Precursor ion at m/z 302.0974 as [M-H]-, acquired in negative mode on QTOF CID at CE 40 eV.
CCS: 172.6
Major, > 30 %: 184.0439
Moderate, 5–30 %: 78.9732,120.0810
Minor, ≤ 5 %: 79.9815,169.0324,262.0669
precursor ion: C15H16N3O2S-
fragments: 262.0669 C12H12N3O2S-; 184.0439 C8H10NO2S-; 78.9732 HNO2S-
formula: C15H17N3O2S
rdbe: 9
groups: sulfonamide; benzene ring; pyrazole; alkyne
smiles: C#CCn1cc(CNS(=O)(=O)c2ccccc2CC)cn1
